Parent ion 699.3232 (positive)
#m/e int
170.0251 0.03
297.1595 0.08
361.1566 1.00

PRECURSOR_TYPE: [2M+Na]+. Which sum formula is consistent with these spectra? C17H26N2O3S. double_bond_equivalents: 6. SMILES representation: C1C(c2ccc(CC)cc2)OCCN1C(=O)NC(C)CS(C)=O. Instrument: Bruker timsTOF Pro 2. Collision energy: 40 eV. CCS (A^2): 263.1.
